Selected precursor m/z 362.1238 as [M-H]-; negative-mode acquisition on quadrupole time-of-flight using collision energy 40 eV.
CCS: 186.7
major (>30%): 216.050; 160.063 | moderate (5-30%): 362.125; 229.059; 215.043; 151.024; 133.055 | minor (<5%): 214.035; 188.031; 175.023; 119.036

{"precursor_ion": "C17H15F3N5O-", "fragments": "216.050 C7H5F3N5-, 160.063 C7H6N5-", "formula": "C17H16F3N5O", "rdbe": "11", "groups": "aniline nitrogen; benzene ring; pyrimidine; trifluoromethyl", "smiles": "C(Nc1cc(C)nc2nc(C(F)(F)F)nn12)C1CCOc2ccccc21"}
